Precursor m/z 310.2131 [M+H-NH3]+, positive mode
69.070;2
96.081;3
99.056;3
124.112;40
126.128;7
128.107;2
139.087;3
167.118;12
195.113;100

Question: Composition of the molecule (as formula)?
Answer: C16H30N4O3
Question: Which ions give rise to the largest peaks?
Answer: 195.113 C10H15N2O2+; 167.118 C9H15N2O+; 124.112 C8H14N+
Question: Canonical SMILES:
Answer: CC1CN(CC2CCN(C(C)C(=O)NC(N)=O)CC2)CC(C)O1
Question: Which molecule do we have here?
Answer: (2-{4-[(2,6-dimethylmorpholin-4-yl)methyl]piperidin-1-yl}propanoyl)urea
Question: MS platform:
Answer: Bruker timsTOF Pro 2
Question: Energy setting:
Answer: 40 eV
Question: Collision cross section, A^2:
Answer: 169.8
